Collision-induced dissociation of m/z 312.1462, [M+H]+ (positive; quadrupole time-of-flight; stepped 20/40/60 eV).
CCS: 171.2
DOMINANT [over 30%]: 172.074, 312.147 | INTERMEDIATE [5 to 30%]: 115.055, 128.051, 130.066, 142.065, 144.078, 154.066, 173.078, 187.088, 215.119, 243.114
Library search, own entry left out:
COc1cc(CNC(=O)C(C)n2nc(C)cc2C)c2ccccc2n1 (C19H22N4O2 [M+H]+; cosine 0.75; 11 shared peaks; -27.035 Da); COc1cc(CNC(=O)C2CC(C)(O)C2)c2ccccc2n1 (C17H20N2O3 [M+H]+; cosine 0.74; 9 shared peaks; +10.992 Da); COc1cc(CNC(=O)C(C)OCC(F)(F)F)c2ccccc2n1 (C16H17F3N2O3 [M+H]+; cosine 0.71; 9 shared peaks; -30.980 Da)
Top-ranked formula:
C16H17N5O2
Assigned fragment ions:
243.114 C14H15N2O2+, 215.119 C13H15N2O+, 187.088 C11H11N2O+, 154.066 C11H8N+, 142.065 C10H8N+, 130.066 C9H8N+, 128.051 C9H6N+
2D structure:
COc1cc(CNC(=O)C(C)n2cncn2)c2ccccc2n1
Known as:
N-[(2-methoxyquinolin-4-yl)methyl]-2-(1H-1,2,4-triazol-1-yl)propanamide
